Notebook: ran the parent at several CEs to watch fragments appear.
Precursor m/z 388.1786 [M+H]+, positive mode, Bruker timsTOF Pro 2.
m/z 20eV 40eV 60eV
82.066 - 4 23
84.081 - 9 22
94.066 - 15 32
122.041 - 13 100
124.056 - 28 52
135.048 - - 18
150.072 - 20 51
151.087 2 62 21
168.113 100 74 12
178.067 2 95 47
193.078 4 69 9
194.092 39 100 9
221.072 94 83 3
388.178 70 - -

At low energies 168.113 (C8H14N3O+) dominates the spectrum; 122.041 (C7H5FN+) does so at high energies.
Q: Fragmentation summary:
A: 221.072 C11H10FN2O2+, 194.092 C9H12N3O2+, 193.078 C10H10FN2O+, 178.067 C10H9FNO+, 168.113 C8H14N3O+, 151.087 C8H11N2O+, 150.072 C9H9FN+, 135.048 C8H6FN+
Q: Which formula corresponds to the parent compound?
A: C19H22FN5O3
Q: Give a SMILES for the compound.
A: Cc1noc(C2CCN(C(=O)NC3CCN(c4ccccc4F)C3=O)CC2)n1
